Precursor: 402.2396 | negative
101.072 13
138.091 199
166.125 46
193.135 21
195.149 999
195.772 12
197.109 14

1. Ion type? [M+HCOO]-
2. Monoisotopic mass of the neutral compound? 357.2416
3. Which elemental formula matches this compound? C21H31N3O2
4. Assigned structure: CCC(NC(=O)N1CCN(C(C)=O)C2(CCCCC2)C1)c1ccccc1
5. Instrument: Bruker timsTOF Pro 2
6. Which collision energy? 40 eV
7. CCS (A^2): 201.2
